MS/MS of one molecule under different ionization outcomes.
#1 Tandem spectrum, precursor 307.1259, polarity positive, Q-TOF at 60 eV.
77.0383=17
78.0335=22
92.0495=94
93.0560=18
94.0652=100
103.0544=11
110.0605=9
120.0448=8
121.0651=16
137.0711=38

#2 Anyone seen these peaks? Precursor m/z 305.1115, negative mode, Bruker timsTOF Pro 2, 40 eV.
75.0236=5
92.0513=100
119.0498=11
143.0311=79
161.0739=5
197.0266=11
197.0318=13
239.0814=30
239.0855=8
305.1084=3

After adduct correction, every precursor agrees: 306.1186 from 307.1259 as [M+H]+; 306.1188 from 305.1115 as [M-H]-.
1. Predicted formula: C16H16F2N2O2
2. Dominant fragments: from the [M+H]+ precursor, 137.0711 C7H9N2O+, 94.0652 C6H8N+, 92.0495 C6H6N+, 78.0335 C5H4N+, 77.0383 C6H5+
3. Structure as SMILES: Cc1ccc(C(=O)NC(C)c2ccc(OC(F)F)cc2)cn1
